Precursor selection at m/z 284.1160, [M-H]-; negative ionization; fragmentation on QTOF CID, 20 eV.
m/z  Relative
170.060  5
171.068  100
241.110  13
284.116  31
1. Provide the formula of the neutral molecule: C14H15N5O2
2. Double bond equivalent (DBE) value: 10
3. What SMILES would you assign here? Cc1cc(-c2noc(C(C)(C)C(N)=O)n2)cc2nc[nH]c12
4. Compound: 2-methyl-2-[3-(7-methyl-1H-1,3-benzodiazol-5-yl)-1,2,4-oxadiazol-5-yl]propanamide
